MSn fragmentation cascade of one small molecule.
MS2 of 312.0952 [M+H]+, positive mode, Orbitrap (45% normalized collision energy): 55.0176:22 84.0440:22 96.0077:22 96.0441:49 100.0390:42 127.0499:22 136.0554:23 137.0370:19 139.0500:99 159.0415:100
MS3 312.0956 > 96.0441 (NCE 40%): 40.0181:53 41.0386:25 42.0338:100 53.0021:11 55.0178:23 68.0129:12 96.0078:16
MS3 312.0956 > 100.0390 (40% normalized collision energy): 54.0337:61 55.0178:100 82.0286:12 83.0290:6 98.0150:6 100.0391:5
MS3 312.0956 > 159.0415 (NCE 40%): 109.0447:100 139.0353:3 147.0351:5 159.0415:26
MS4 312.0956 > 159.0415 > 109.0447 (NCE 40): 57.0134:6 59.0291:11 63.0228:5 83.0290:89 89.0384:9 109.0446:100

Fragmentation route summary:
C14H13F3N3O2+ -(C6H7N3O2)-> C8H6F3+ -(CF2)-> C7H6F+
Question: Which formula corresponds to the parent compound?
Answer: C14H12F3N3O2
Question: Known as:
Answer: 2-METHOXY-N-{[2-(TRIFLUOROMETHYL)PHENYL]METHYL}PYRIMIDINE-5-CARBOXAMIDE
Question: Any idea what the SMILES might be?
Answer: COc1ncc(C(=O)NCc2ccccc2C(F)(F)F)cn1
